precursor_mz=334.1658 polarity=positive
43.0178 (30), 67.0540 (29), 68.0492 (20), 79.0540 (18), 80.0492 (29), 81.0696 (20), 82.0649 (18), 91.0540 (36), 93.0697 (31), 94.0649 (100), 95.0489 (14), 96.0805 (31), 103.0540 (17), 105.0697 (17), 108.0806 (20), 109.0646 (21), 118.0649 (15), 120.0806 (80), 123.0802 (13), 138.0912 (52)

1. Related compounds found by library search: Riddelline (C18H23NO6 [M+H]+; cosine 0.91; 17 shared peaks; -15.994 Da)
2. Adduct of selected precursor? [M+H]+
3. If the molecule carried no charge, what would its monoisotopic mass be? 333.1576
4. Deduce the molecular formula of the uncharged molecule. C18H23NO5
5. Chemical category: Alkaloids and derivatives
6. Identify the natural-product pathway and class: Alkaloids; Ornithine alkaloids; Pyrrolizidine alkaloids
7. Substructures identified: lactone, alcohol, tertiary amine, pyrrolidine
8. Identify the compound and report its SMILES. C=C1CC(=CC)C(=O)OC2CCN3CC=C(COC(=O)C1(C)O)C23
9. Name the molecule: Seneciphylline
10. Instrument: Orbitrap ID-X
11. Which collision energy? NCE 60%
